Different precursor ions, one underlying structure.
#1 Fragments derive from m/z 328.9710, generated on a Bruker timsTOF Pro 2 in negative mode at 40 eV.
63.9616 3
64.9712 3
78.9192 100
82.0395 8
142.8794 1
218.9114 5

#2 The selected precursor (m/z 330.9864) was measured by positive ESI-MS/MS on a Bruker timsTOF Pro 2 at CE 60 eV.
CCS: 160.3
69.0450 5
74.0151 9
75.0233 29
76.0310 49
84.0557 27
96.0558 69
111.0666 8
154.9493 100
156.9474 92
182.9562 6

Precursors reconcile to 329.9783 from 328.9710 as [M-H]-, 329.9791 from 330.9864 as [M+H]+.
Q: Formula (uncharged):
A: C10H11BrN4O2S
Q: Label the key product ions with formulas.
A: from the [M+H]+ precursor, 154.9493 C6H4Br+; 96.0558 C4H6N3+; 84.0557 C3H6N3+; 76.0310 C6H4+; 75.0233 C6H3+
Q: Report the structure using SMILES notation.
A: Cn1ncnc1CNS(=O)(=O)c1ccccc1Br
Q: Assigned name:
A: 2-bromo-N-[(1-methyl-1H-1,2,4-triazol-5-yl)methyl]benzene-1-sulfonamide
